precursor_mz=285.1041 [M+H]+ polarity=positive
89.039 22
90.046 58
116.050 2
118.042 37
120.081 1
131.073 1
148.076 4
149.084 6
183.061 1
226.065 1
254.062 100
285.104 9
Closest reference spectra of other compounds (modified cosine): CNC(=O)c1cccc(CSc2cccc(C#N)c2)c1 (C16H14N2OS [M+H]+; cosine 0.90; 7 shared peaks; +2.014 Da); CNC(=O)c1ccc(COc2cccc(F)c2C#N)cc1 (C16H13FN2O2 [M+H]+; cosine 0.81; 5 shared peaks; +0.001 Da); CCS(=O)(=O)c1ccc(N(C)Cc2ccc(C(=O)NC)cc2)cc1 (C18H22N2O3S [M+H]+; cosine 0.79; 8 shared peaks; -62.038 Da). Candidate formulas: C10H19Cl2FN4 (-0.9 ppm), C16H13FN2O2 (+2.5 ppm), C14H18FO3P (-3.3 ppm), C11H14ClFN6 (+5.5 ppm), C19H12N2O (+6.5 ppm); 30 CHNOPSFCl formulas within 10 ppm. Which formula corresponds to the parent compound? C16H13FN2O2. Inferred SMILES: CNC(=O)c1cccc(COc2cccc(F)c2C#N)c1. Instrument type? Bruker timsTOF Pro 2. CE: 20/40/60 eV combined. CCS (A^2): 158.2.
